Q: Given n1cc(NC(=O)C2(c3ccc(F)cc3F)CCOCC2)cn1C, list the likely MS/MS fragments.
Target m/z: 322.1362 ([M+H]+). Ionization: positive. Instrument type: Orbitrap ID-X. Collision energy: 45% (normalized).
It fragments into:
98.0712,"9"
127.0353,"100"
139.0353,"12"
141.0509,"34"
153.0509,"43"
167.0666,"100"
179.0666,"15"
197.0771,"14"
